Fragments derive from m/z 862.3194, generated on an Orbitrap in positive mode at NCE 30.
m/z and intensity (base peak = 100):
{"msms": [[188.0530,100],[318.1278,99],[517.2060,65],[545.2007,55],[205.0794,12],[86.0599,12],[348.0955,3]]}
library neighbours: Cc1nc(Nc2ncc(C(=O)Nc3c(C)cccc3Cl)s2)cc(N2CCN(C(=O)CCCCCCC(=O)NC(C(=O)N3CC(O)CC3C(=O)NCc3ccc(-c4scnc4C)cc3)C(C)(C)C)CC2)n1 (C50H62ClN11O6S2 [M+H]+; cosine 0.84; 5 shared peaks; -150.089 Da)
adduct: [M+H]+
formula: C43H46F3N7O7S
smiles: c1(OCCOCC(=O)NC(C(=O)N2CC(O)CC2C(=O)NCc2ccc(-c3scnc3C)cc2)C(C)(C)C)ccc(-c2cc(Nc3ccc(OC(F)(F)F)cc3)ncn2)cc1
